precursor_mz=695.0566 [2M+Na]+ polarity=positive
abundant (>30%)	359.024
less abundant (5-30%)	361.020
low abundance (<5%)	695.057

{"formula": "C15H13ClN2O3S", "instrument": "Bruker timsTOF Pro 2", "collision_energy": "20 eV", "ccs": "236.6"}
